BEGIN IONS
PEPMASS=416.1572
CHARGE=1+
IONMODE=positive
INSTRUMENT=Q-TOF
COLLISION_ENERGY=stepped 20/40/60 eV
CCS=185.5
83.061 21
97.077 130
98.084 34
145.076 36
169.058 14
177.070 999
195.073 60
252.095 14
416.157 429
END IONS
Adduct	[M+H]+
Formula	C17H23F2N5O3S
Fragments	195.073 C10H9F2N2+, 145.076 C9H9N2+, 98.084 C5H10N2+, 97.077 C5H9N2+
Smiles	CC(NC(=O)CN1CCN(S(C)(=O)=O)CC1)c1nc2ccccc2n1C(F)F
